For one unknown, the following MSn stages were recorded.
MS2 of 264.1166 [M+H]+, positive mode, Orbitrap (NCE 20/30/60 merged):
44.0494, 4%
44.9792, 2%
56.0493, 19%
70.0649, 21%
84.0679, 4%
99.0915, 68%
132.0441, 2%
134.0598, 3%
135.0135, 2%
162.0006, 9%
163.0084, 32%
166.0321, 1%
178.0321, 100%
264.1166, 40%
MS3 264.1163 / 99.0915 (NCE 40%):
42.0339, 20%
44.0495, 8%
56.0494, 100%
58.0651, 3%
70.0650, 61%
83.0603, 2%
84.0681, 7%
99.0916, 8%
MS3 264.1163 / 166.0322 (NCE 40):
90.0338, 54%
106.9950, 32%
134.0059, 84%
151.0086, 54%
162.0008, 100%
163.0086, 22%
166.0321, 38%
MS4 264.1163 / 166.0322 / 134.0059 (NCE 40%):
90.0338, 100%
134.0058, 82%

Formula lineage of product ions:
C13H18N3OS+, minus C8H7NOS gives C5H11N2+
C13H18N3OS+, minus C5H10N2 gives C8H8NOS+, minus CH4O gives C7H4NS+
1. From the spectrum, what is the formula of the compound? C13H17N3OS
2. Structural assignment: COc1ccc2nc(CN3CCNCC3)sc2c1
